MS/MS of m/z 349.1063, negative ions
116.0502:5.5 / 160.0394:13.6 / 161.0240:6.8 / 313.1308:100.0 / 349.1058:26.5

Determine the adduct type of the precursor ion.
[M+Cl]-
Molecular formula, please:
C16H18N4O3
Which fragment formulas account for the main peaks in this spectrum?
313.1308 C16H17N4O3-; 160.0394 C9H6NO2-; 116.0502 C8H6N-
Precursor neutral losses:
ClH (hydrogen chloride) to 313.1308
Substructures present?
amide, benzene ring, pyrazole
Connectivity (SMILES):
O=C(CNC(=O)c1ccccc1)Nc1cnn(C2CCOC2)c1
Which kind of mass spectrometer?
Orbitrap ID-X
Collision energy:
stepped or merged NCE 15/20/60
